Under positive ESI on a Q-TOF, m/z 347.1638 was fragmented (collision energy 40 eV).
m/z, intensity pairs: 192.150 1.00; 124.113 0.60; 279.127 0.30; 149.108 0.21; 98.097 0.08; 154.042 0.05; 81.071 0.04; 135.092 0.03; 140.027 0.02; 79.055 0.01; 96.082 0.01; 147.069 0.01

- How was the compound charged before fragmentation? [M+H]+
- Proposed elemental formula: C18H23ClN4O
- Which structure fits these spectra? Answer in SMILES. C(C1CCN(C(C)C(=O)Nc2ccccc2Cl)CC1)n1cccn1
